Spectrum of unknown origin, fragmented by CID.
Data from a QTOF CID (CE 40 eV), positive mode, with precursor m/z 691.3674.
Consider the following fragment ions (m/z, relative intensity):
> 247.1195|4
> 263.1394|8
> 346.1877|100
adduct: [2M+H]+
formula: C17H23N5O3
smiles: COC1CC(c2nncn2C)N(C(=O)c2cc(O)nc(C(C)C)c2)C1
name: 4-[(2S,4R)-4-methoxy-2-(4-methyl-4H-1,2,4-triazol-3-yl)pyrrolidine-1-carbonyl]-6-(propan-2-yl)pyridin-2-ol
